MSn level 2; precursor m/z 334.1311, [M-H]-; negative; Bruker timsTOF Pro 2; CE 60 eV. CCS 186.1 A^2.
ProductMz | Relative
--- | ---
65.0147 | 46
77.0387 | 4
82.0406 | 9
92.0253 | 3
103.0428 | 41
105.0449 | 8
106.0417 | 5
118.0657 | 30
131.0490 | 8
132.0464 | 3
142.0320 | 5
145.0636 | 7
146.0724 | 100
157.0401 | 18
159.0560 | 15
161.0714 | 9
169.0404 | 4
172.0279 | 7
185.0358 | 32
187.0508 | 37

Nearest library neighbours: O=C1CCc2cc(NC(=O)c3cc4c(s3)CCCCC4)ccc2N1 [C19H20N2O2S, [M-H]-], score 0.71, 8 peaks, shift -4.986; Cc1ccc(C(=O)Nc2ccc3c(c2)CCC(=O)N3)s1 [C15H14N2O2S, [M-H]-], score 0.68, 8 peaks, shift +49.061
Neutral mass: 335.1382
Formula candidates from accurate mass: C18H17N5O2 (+0.5 ppm), C12H22ClF4N3O (-1.1 ppm), C15H26FNO2S2 (-1.6 ppm), C12H21F4NO5 (+8.3 ppm), C15H21N5O2S (-9.6 ppm); 48 CHNOPSFCl formulas within 10 ppm
Molecular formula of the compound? C18H17N5O2
Annotate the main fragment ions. 187.0508 C10H7N2O2-; 146.0724 C8H8N3-; 103.0428 C7H5N-
Which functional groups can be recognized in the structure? amide, lactam, benzene ring, pyrazole, pyrimidine
Enter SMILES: Cc1nc2ccnn2c(C)c1C(=O)Nc1ccc2c(c1)CCC(=O)N2
